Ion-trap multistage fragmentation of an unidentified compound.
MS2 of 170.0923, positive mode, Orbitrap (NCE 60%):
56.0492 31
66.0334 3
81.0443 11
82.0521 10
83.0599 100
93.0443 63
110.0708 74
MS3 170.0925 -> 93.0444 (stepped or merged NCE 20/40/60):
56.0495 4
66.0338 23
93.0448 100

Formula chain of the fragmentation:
C7H12N3O2+ -(C2H7NO2)-> C5H5N2+
{"adduct": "[M+H]+", "formula": "C7H11N3O2", "smiles": "C(N)(Cc1cnc[nH]1)C(=O)OC", "name": "Histidine methyl ester"}
